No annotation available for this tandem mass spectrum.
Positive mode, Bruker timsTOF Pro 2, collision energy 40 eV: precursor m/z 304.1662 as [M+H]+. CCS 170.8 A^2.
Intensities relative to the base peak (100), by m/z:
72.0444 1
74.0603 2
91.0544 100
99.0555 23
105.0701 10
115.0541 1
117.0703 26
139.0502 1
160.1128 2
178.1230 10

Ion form [M+H]+; neutral M computed as 304.1662 - 1.0073 = 303.1589.
20 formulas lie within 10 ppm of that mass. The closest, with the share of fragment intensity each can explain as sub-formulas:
C16H21N3O3 +2.1 ppm, 100%
C10H22N7O2P +5.5 ppm, 99%
C14H18FN7 -6.1 ppm, 99%
C9H18FN9O2 +7.2 ppm, 99%
m/z 139.0502 cannot arise from C14H18FN7, but from C16H21N3O3 it is readily C6H7N2O2+.
Since C16H21N3O3 explains more fragment intensity than any rival, it was chosen (+2.1 ppm, RDBE 8).
Interpreting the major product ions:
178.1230 C11H16NO+, loss of C5H6N2O2
117.0703 C9H9+, loss of C7H13N3O3
105.0701 C8H9+, loss of C8H13N3O3
99.0555 C4H7N2O+, loss of C12H15NO2
91.0544 C7H7+, loss of C9H15N3O3; benzyl/tropylium
Fragment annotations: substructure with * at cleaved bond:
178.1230 *CN(C)C(CO)Cc1ccccc1
117.0703 *CC(*)Cc1ccccc1
105.0701 *C(*)Cc1ccccc1
99.0555 *Nc1cc(C)on1
Confirmed: Cc1cc(NC(=O)CN(C)C(CO)Cc2ccccc2)no1 (C16H21N3O3).
